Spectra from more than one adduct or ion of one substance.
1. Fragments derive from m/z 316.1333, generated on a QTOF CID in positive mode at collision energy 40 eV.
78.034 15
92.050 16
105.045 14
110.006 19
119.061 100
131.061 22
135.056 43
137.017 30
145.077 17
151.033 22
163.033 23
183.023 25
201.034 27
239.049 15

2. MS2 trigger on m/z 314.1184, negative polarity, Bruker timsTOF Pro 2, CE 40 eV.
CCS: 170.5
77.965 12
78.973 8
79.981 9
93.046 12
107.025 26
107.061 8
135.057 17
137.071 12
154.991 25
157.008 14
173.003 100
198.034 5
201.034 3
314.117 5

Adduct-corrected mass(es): 315.1260 from 316.1333 as [M+H]+, 315.1257 from 314.1184 as [M-H]-.
formula	C13H21N3O4S
fragments	from the [M+H]+ precursor, 201.034 C7H9N2O3S+, 183.023 C7H7N2O2S+, 137.017 C6H5N2S+, 135.056 C7H7N2O+, 119.061 C7H7N2+
name	2-{2-[(propan-2-yloxy)methyl]morpholin-4-yl}pyridine-3-sulfonamide
smiles	CC(C)OCC1CN(c2ncccc2S(N)(=O)=O)CCO1
